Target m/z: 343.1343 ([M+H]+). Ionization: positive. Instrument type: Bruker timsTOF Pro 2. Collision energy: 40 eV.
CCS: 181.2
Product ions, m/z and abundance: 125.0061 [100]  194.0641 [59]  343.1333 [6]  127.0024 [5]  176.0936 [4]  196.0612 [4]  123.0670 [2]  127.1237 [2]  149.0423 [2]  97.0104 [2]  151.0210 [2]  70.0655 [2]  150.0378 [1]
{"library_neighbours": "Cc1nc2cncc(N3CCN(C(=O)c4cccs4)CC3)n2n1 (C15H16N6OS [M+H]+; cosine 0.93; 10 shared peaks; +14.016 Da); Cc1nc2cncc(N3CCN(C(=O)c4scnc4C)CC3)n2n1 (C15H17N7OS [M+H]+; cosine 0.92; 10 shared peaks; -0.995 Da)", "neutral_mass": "342.1263", "formula": "C16H18N6OS", "fragments": "194.0641 C10H12NOS+, 176.0936 C8H10N5+, 125.0061 C6H5OS+", "groups": "amide, piperazine, thiophene", "name": "1-{2-methyl-[1,2,4]triazolo[1,5-a]pyrazin-5-yl}-4-(5-methylthiophene-2-carbonyl)piperazine", "smiles": "Cc1nc2cncc(N3CCN(C(=O)c4ccc(C)s4)CC3)n2n1"}
